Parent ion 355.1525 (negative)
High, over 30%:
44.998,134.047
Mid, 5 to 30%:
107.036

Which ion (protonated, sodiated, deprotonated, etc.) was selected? [M+HCOO]-
Formula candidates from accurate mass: C16H18N6O (+0.3 ppm), C15H28ClFOS (+3.1 ppm), C21H20F2 (+3.2 ppm), C15H22N2O5 (+4.6 ppm); 17 CHNOPSFCl formulas within 5 ppm
Which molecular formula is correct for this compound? C16H18N6O
Q: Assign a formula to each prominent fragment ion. 134.047 C5H4N5-
Rings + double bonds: 11
functional_groups: amide; benzene ring; imidazole; pyrimidine
Which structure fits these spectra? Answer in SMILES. CC(NC(=O)CCn1cnc2c(N)ncnc21)c1ccccc1
What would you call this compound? 3-(6-amino-9H-purin-9-yl)-N-[(1S)-1-phenylethyl]propanamide
Instrument: Orbitrap ID-X
Which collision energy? 60% (normalized)
